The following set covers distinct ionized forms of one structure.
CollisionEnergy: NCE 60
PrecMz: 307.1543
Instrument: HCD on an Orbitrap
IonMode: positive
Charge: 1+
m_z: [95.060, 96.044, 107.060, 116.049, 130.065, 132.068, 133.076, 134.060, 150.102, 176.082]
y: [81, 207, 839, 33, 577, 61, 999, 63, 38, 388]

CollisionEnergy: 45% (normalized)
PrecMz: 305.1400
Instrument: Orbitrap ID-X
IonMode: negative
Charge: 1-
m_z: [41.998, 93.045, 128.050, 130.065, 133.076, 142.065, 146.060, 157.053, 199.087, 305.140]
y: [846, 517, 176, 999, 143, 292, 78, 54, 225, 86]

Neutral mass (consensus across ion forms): 306.1470 from 307.1543 as [M+H]+; 306.1473 from 305.1400 as [M-H]-
Question: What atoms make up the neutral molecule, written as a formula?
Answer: C18H18N4O
Question: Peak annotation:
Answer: from the [M-H]- precursor, 199.087 C12H11N2O-, 142.065 C10H8N-, 130.065 C9H8N-, 93.045 C5H5N2-, 41.998 CNO-
Question: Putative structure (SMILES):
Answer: O=C(Cc1c[nH]c2ccccc12)NC1CN(c2ccccn2)C1
